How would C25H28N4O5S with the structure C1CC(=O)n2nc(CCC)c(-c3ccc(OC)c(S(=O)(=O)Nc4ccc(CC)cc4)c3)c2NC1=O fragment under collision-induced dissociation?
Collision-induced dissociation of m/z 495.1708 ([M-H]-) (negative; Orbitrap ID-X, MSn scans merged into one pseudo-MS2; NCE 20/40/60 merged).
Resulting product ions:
Abundant (above 30% of base peak) at m/z 120.0818 [C8H10N-] 228.1141 [C13H14N3O-] 238.1349 [C15H16N3-] 266.1299 [C16H16N3O-] 282.1244 [C16H16N3O2-].
Less abundant (5-30%) at m/z 116.0506 141.0458 144.0454 [C9H6NO-] 169.0407 182.0722 199.0750 200.1192 [C12H14N3-] 236.1191 [C15H14N3-] 264.1140 [C16H14N3O-] 310.1197 [C17H16N3O3-] 495.1710 [C25H27N4O5S-].
